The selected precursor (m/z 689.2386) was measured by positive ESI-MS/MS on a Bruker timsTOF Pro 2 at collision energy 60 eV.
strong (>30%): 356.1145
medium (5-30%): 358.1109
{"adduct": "[2M+Na]+", "neutral_mass": "333.1244", "formula": "C17H20ClN3O2"}
